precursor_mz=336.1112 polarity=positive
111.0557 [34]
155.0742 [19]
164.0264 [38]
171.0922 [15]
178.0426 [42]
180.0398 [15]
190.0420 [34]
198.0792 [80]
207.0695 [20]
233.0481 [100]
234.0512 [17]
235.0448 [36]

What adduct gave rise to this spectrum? [M+H]+. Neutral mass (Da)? 335.1037. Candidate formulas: C16H18ClN3O3 (+0.8 ppm), C11H23F2NO4S2 (+0.8 ppm), C12H19F2N5S2 (-3.2 ppm), C11H15F6N3O2 (-8.7 ppm); 70 CHNOPSFCl formulas within 10 ppm. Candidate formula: C16H18ClN3O3. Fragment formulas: 233.0481 C12H10ClN2O+, 178.0426 C10H9ClN+, 164.0264 C9H7ClN+. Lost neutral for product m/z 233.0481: C4H9NO2. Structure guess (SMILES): C(NC(=O)N1CCn2c(cc3ccc(Cl)cc32)C1)C(C)C(=O)O. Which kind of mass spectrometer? Bruker timsTOF Pro 2. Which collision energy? 40 eV. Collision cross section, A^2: 175.5.
